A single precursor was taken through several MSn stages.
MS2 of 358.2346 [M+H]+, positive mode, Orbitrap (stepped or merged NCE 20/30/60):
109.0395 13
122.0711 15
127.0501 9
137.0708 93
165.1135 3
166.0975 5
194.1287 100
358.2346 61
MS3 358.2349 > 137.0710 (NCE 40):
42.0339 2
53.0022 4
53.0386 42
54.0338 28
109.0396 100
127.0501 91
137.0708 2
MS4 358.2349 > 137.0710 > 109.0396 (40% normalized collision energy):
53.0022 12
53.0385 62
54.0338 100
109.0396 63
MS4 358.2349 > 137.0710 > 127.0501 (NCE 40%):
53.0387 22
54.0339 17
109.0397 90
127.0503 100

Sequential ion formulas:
C18H28N7O+ -(C11H19N5)-> C7H9N2O+ -(C2H4)-> C5H5N2O+
FORMULA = C18H27N7O
SMILES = CCn1nc(C)cc1C(=O)NCCCN1CCN(c2ncccn2)CC1
